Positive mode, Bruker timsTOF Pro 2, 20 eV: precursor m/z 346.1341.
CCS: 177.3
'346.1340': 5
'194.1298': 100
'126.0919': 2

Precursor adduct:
[M+H]+
Molecular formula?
C16H19N5O2S
Peak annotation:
194.1298 C10H16N3O+
Structure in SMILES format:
CC(c1nc(-c2cccs2)no1)N1CCOC(Cn2cccn2)C1
Compound:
2-[(1H-pyrazol-1-yl)methyl]-4-{1-[3-(thiophen-2-yl)-1,2,4-oxadiazol-5-yl]ethyl}morpholine
